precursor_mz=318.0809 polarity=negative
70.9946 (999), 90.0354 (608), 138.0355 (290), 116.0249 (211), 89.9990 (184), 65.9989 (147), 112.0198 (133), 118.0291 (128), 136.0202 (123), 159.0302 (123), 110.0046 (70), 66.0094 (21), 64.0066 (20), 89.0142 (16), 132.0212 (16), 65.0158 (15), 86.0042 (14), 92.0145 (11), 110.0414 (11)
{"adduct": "[M-H]-", "candidate_formulas": "C14H11F2N5O2 (+0.3 ppm), C10H16F3NO7 (+0.9 ppm), C11H20F3NO2S2 (-1.8 ppm), C18H19Cl2N (-4.0 ppm), C9H17F3N3O4P (-8.5 ppm); 56 CHNOPSFCl formulas within 10 ppm", "formula": "C14H11F2N5O2", "precursor_ion": "C14H10F2N5O2-", "fragments": "118.0291 C7H4NO-, 116.0249 C6H2N3-, 90.0354 C6H4N-", "smiles": "c12ccnn1ccc(NC(=O)c1oc(C3CC3)nc1C(F)F)n2", "instrument": "Bruker timsTOF Pro 2", "collision_energy": "60 eV", "ccs": "175.1"}
